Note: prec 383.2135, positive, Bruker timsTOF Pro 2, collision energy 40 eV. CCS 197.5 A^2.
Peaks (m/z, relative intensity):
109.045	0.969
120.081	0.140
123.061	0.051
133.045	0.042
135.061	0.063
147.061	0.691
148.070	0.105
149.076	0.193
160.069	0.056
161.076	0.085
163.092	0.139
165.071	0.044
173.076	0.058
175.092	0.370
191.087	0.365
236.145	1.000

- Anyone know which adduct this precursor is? [M+H]+
- What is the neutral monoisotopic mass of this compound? 382.2057
- Precursor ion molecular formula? C23H28FN2O2+
- Fragment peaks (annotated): 236.145 C14H19FNO+, 191.087 C12H12FO+, 175.092 C12H12F+, 163.092 C11H12F+, 149.076 C10H10F+, 147.061 C10H8F+, 120.081 C8H10N+, 109.045 C7H6F+
- Can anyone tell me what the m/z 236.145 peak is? C14H19FNO+
- Which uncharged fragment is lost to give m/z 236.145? C9H9NO
- Characteristic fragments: 109.045 = fluorobenzyl
- Molecular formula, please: C23H27FN2O2
- Unsaturation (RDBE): 11
- Groups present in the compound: amide, secondary amine, benzene ring, aryl fluoride
- Common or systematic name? 1-(2,3-dihydro-1H-indol-1-yl)-2-({[4-(4-fluorophenyl)oxan-4-yl]methyl}amino)propan-1-one
- Report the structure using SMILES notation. CC(NCC1(c2ccc(F)cc2)CCOCC1)C(=O)N1CCc2ccccc21
